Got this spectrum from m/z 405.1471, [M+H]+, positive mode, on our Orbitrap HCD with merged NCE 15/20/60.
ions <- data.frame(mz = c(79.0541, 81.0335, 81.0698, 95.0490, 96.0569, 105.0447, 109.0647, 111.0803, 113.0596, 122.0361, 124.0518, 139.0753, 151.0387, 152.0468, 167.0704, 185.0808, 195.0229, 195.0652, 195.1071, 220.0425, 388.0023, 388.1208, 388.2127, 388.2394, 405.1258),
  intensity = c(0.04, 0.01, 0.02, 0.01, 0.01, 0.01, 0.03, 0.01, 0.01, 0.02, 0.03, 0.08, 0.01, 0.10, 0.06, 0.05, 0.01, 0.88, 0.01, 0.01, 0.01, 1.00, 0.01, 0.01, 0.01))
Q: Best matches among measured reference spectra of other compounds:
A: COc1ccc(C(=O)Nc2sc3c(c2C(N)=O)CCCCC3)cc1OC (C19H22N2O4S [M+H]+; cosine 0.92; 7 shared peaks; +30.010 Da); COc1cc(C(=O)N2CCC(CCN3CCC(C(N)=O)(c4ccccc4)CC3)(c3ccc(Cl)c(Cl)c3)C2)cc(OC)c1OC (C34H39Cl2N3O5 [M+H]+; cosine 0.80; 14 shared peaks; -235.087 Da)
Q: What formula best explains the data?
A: C20H24N2O5S
Q: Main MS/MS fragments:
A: 388.1208 C20H22NO5S+, 195.0652 C10H11O4+, 167.0704 C9H11O3+, 152.0468 C8H8O3+, 139.0753 C8H11O2+, 124.0518 C7H8O2+
Q: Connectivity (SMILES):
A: c1(C(N)=O)c(NC(=O)c2cc(OC)c(OC)c(OC)c2)sc2c1CCCCC2
Q: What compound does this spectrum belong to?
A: 2-[(3,4,5-trimethoxybenzoyl)amino]-5,6,7,8-tetrahydro-4H-cyclohepta[b]thiophene-3-carboxamide
